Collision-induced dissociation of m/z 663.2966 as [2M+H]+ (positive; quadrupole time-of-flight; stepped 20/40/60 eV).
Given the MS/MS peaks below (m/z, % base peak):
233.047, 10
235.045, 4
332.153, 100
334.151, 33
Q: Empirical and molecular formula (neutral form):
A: C18H22ClN3O
Q: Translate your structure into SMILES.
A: C1CC(C)CCN1C(=O)c1ccc(-n2nc(C)c(Cl)c2C)cc1
